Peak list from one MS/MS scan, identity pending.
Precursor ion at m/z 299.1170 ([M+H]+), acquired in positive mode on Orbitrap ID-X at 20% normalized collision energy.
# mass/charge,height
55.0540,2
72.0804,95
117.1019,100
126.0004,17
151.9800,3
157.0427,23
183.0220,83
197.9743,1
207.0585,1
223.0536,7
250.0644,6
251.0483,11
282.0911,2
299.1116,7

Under [M+H]+, neutral M equals 299.1170 - 1.0073 = 298.1097 Da.
Tolerance 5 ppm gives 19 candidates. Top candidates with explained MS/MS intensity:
C11H20ClFN2O4 +0.5 ppm, 89%
C12H18N4O3S -0.8 ppm, 100%
C10H20FN2O5P +1.1 ppm, 94%
C7H19ClN8OS +2.1 ppm, 93%
Annotation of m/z 126.0004 as C5H4NOS+ requires C12H18N4O3S; C10H20FN2O5P cannot supply it.
Final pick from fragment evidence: C12H18N4O3S, at -0.8 ppm, RDBE 6.
Peak-by-peak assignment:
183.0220 C7H7N2O2S+, loss of C5H12N2O
157.0427 C6H9N2OS+, loss of C6H10N2O2
126.0004 C5H4NOS+, loss of C7H15N3O2
117.1019 C5H13N2O+, loss of C7H6N2O2S
72.0804 C4H10N+, loss of C8H9N3O3S; valine immonium
The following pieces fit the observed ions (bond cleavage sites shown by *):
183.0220 *C(=O)Nc1sccc1C(=O)NC
157.0427 *Nc1sccc1C(=O)NC
117.1019 *NC(C(N)=O)C(C)C
72.0804 *NC(*)C(C)C
We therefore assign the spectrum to CNC(=O)c1ccsc1NC(=O)NC(C(N)=O)C(C)C, a compound of formula C12H18N4O3S.
